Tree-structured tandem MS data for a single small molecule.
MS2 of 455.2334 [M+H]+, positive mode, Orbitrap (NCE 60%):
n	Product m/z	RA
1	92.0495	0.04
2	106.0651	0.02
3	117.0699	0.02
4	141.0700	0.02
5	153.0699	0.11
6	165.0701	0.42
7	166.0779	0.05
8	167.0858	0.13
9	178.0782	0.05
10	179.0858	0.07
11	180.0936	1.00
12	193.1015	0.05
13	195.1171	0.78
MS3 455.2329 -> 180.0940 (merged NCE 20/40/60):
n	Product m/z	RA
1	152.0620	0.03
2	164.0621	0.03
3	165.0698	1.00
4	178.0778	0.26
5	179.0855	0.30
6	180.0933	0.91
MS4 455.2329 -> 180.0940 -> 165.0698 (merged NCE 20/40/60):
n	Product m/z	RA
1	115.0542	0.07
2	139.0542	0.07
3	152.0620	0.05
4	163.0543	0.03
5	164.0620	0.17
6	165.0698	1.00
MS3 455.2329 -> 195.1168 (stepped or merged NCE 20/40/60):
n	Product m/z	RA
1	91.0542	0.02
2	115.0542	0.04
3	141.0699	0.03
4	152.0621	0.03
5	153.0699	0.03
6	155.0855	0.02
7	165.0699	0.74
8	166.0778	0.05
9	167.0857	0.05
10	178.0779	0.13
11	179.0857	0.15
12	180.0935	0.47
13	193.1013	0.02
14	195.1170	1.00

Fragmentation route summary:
C29H31N2O3+ -(C15H19N2O3)-> C14H12+ -(CH3)-> C13H9+
C29H31N2O3+ -(C14H16N2O3)-> C15H15+
Q: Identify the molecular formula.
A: C29H30N2O3
Q: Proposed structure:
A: Cc1ccc(C(NC(=O)Cc2ccc(OCc3c(C)noc3C)cc2)c2ccccc2)c(C)c1
